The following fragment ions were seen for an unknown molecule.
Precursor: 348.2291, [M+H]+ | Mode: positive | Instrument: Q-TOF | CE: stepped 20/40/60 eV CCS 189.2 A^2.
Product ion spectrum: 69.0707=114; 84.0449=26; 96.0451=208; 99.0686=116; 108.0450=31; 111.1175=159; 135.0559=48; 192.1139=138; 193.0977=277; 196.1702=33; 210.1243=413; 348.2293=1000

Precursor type [M+H]+; M(neutral) = 348.2291 - 1.0073 = 347.2218 Da.
Candidates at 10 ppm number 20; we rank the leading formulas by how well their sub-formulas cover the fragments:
C19H29N3O3 +2.7 ppm, 100%
C12H29N9OS +0.7 ppm, 88%
C14H30ClN7O +5.1 ppm, 86%
C13H30N7O2P +5.7 ppm, 70%
Since C19H29N3O3 explains more fragment intensity than any rival, it was chosen (+2.7 ppm, RDBE 7).
Fragments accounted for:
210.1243 C10H16N3O2+, loss of C9H14O
193.0977 C10H13N2O2+, loss of C9H17NO
192.1139 C10H14N3O+, loss of C9H16O2
111.1175 C8H15+, loss of C11H15N3O3
96.0451 C5H6NO+, loss of C14H24N2O2
Likely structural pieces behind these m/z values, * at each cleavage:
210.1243 *NCC(C)NC(=O)COc1cccnc1
193.0977 *CC(C)NC(=O)COc1cccnc1
111.1175 *C1CCC(C)(C)CC1
96.0451 *Oc1cccnc1
Result: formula C19H29N3O3, SMILES CC(CNC(=O)C1CCC(C)(C)CC1)NC(=O)COc1cccnc1
A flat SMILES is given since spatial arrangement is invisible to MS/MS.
